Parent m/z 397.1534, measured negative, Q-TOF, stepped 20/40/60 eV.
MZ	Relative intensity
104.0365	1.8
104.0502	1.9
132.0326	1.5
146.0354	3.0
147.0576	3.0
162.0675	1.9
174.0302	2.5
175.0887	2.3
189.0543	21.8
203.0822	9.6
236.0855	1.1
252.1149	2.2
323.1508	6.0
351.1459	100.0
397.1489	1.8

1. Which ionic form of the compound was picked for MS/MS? [M+HCOO]-
2. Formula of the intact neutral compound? C19H20N4O3
3. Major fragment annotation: 351.1459 C19H19N4O3-; 323.1508 C18H19N4O2-; 203.0822 C11H11N2O2-; 146.0354 C7H4N3O-
4. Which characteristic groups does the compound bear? amide, benzene ring, furan, pyrazole
5. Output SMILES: CCNC(=O)c1cccc(CNC(=O)c2cn(C)nc2-c2ccoc2)c1
